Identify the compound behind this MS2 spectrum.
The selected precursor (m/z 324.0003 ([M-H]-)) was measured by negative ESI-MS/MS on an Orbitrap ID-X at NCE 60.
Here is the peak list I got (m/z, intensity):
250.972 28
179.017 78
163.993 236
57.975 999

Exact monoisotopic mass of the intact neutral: 325.0079. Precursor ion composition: C13H10NO5S2-. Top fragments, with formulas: 179.017 C9H7O2S-; 57.975 CNS-. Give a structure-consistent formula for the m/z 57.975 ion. CNS-. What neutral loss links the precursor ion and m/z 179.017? C4H3NO3S. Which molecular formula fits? C13H11NO5S2. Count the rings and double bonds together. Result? 9. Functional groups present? carboxylic acid, lactam, methoxy, thioether, benzene ring. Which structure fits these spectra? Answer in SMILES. c1cc(OCC(=O)O)c(OC)cc1C=C1SC(=S)NC1=O. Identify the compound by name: IMR-1A.
